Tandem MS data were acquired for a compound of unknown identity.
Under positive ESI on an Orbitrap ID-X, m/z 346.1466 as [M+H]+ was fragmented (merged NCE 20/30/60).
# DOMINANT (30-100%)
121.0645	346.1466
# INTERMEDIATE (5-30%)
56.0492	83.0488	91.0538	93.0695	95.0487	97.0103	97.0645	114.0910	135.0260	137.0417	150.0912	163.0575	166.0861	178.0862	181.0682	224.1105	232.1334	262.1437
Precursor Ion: C19H24NO3S+
Fragments: 166.0861 C9H12NO2+, 121.0645 C8H9O+, 93.0695 C7H9+, 83.0488 C5H7O+, 56.0492 C3H6N+
Formula: C19H23NO3S
Smiles: C(C)(Oc1ccccc1)C(=O)NCC1(c2cccs2)CCOCC1
